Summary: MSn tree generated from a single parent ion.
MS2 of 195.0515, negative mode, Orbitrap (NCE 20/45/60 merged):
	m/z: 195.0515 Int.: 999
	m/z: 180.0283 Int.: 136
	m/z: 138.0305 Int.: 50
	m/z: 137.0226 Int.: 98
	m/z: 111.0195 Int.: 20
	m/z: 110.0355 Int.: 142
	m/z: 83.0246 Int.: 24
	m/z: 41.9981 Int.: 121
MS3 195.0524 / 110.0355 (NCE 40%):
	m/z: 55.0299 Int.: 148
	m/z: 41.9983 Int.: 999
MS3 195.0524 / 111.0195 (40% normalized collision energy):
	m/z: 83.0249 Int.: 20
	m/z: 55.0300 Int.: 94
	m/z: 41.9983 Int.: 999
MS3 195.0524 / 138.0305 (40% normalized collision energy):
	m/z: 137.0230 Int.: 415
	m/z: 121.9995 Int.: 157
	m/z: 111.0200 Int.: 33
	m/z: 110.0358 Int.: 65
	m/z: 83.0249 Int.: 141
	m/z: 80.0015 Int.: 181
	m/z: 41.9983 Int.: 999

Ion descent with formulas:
C7H7N4O3-, minus C2H3NO gives C5H4N3O2-
Which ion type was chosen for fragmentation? [M-H]-. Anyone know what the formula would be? C7H8N4O3. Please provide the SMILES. O=c1c2[nH]c(=O)[nH]c2n(C)c(=O)n1C. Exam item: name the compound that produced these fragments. 1,3-Dimethyluric acid.
